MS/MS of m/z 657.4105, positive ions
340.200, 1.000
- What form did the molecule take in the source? [2M+Na]+
- What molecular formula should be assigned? C18H27N3O2
- MS2 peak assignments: 340.200 C18H27N3NaO2+
- Instrument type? Bruker timsTOF Pro 2
- Which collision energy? 40 eV
- Collision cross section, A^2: 258.2
